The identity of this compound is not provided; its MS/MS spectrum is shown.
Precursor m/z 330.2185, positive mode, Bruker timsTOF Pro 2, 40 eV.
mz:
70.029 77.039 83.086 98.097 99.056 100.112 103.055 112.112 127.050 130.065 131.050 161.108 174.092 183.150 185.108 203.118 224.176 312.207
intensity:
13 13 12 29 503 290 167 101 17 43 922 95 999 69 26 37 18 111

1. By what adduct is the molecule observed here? [M+H]+
2. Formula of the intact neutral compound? C19H27N3O2
3. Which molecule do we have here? 1-[2-(2-methylpiperidin-1-yl)-2-oxoethyl]-7-phenyl-1,4-diazepan-5-one
4. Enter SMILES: CC1CCCCN1C(=O)CN1CCNC(=O)CC1c1ccccc1
